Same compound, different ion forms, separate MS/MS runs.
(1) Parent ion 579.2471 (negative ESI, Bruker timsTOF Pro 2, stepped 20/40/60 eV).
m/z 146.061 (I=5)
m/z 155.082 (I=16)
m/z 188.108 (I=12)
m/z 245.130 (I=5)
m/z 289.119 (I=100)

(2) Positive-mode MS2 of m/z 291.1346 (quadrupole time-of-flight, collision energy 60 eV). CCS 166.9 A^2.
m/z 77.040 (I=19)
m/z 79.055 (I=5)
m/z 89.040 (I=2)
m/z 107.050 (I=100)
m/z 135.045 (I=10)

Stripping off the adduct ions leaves 290.1272 from 579.2471 as [2M-H]-; 290.1273 from 291.1346 as [M+H]+.
Question: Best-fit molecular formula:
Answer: C15H18N2O4
Question: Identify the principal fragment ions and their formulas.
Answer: from the [M+H]+ precursor, 135.045 C8H7O2+; 107.050 C7H7O+; 79.055 C6H7+; 77.040 C6H5+
Question: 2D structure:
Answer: CNC(=O)C1(C(=O)N(C)Cc2ccc(C(=O)O)cc2)CC1
Question: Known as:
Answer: 4-({N-methyl-1-[1-(methylcarbamoyl)cyclopropyl]formamido}methyl)benzoic acid
